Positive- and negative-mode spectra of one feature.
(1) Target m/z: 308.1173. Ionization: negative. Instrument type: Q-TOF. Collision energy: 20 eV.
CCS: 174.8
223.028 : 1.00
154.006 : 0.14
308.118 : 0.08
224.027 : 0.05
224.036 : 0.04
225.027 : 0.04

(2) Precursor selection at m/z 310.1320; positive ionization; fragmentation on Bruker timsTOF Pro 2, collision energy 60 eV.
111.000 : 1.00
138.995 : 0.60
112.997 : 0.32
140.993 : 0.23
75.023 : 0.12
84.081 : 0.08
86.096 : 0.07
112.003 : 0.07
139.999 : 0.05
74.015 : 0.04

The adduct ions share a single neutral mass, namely 309.1246 from 308.1173 as [M-H]-; 309.1247 from 310.1320 as [M+H]+.
1. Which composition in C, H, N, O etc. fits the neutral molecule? C15H20ClN3O2
2. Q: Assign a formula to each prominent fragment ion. from the [M+H]+ precursor, 138.995 C7H4ClO+; 111.000 C6H4Cl+; 86.096 C5H12N+; 84.081 C5H10N+; 75.023 C6H3+
3. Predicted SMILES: C=C(C)CN(C)C(=O)NCCNC(=O)c1ccc(Cl)cc1
